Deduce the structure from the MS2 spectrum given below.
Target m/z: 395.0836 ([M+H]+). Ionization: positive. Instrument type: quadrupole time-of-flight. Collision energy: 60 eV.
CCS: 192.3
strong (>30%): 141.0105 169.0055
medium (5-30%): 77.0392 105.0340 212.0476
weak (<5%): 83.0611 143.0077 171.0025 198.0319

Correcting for [M+H]+, the parent compound comes out at 395.0836 - 1.0073 = 394.0763 Da.
Tolerance 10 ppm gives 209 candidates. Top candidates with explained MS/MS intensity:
C11H10F4N8O4 +0.5 ppm, 100%
C16H18N4O4S2 -1.6 ppm, 100%
C18H19ClN2O4S +2.3 ppm, 100%
Peak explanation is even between C18H19ClN2O4S and C11H10F4N8O4. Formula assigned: C18H19ClN2O4S (+2.3 ppm, RDBE 10).
Identify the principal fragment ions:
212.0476 C10H11ClNO2+, loss of C8H9NO2S
169.0055 C8H6ClO2+, loss of C10H14N2O2S
141.0105 C7H6ClO+, loss of C11H14N2O3S
105.0340 C7H5O+, loss of C11H15ClN2O3S; benzoyl
77.0392 C6H5+, loss of C12H15ClN2O4S; phenyl
Substructures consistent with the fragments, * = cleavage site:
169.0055 *Cc1ccc(C(=O)O)c(Cl)c1
141.0105 *C(=O)c1ccc(*)cc1Cl
77.0392 *c1ccccc1
Confirmed: O=C(O)c1ccc(CN2CCN(S(=O)(=O)c3ccccc3)CC2)cc1Cl (C18H19ClN2O4S).
